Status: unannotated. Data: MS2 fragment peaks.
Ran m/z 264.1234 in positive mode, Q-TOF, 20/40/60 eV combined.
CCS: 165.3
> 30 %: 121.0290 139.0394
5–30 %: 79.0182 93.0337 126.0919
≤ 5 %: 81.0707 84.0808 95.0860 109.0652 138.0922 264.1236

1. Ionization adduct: [M+H]+
2. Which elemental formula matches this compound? C14H17NO4
3. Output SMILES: Cc1oc(CNC(=O)CC2C=CCC2)cc1C(=O)O
